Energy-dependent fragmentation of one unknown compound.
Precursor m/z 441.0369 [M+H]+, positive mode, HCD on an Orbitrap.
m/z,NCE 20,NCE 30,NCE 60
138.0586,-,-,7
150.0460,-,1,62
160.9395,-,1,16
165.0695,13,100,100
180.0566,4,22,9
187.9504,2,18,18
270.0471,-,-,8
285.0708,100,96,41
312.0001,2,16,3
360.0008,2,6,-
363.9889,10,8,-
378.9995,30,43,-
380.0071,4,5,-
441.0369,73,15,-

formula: C17H15BrF2N4O3
smiles: c1(F)c(Nc2ccc(Br)cc2F)c(C(=O)NOCCO)cc2c1ncn2C
name: Binimetinib
